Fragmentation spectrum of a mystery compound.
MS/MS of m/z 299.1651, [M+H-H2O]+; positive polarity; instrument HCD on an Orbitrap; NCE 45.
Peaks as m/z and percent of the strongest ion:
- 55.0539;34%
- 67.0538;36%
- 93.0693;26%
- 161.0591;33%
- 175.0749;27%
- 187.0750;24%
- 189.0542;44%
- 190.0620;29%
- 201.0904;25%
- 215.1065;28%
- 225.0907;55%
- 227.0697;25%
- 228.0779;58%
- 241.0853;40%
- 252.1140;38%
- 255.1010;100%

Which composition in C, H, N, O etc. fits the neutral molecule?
C19H24O4
Record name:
6-[(3E,5E,7S)-5,7-dimethyl-2-oxonona-3,5-dienyl]-2,4-dihydroxy-3-methylbenzaldehyde
Molecular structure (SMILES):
CCC(C)C=C(C)C=CC(=O)Cc1cc(O)c(C)c(O)c1C=O
Source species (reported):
Penicillium sclerotiorum, Aspergillus nidulans
